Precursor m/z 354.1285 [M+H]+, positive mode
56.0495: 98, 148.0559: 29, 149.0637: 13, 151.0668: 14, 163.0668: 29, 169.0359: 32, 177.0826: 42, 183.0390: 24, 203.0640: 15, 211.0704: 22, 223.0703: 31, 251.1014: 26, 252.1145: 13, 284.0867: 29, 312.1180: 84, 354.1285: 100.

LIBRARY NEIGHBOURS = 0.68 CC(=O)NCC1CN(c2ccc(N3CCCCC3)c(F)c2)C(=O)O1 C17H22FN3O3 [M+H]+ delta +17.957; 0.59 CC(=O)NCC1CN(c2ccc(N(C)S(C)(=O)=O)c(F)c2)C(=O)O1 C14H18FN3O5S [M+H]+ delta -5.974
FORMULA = C16H20FN3O3S
CLASS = Thiazinanes / Thiomorpholines
NAME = Sutezolid
SMILES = CC(=O)NCC1CN(c2ccc(N3CCSCC3)c(F)c2)C(=O)O1
INSTRUMENT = Orbitrap ID-X
COLLISION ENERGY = stepped or merged NCE 20/30/60
